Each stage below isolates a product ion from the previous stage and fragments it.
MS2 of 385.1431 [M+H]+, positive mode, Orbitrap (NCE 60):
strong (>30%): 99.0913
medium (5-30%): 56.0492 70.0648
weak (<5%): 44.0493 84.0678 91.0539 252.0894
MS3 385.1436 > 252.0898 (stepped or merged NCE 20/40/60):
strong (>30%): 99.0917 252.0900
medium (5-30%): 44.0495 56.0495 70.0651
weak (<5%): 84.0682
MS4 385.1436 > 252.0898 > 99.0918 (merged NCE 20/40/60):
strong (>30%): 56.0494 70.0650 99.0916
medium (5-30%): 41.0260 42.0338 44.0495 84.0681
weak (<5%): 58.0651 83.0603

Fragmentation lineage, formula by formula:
C20H22ClN4O2+ -(C8H7NO)-> C12H15ClN3O+ -(C7H4ClNO)-> C5H11N2+
Deduce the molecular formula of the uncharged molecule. C20H21ClN4O2. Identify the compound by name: N-benzyl-4-[(5-chloro-1,3-benzoxazol-2-yl)methyl]piperazine-1-carboxamide. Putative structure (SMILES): O=C(NCc1ccccc1)N1CCN(Cc2nc3cc(Cl)ccc3o2)CC1.
